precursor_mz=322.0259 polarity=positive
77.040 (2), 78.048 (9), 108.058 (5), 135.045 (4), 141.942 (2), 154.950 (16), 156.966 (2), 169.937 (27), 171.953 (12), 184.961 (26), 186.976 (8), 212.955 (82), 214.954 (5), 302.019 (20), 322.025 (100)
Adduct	[M+H]+
Formula	C12H14BrF2NO2
Fragments	302.019 C12H14BrFNO2+, 212.955 C8H6BrO2+, 135.045 C8H7O2+
Neutral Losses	FH (hydrogen fluoride) to 302.019
Smiles	CCC(NC(=O)c1cc(OC)ccc1Br)C(F)F
Instrument	Bruker timsTOF Pro 2
Collision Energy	stepped 20/40/60 eV
Ccs	157.2
